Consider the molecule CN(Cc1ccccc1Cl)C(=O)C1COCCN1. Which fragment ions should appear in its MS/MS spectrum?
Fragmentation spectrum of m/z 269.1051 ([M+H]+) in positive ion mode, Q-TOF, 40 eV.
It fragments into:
m/z & 相対強度 & 帰属 \\
86.0609 & 95 & C4H8NO+ \\
89.0395 & 2 & C7H5+ \\
125.0162 & 100 & C7H6Cl+ \\
156.0587 & 6 & C8H11ClN+ \\
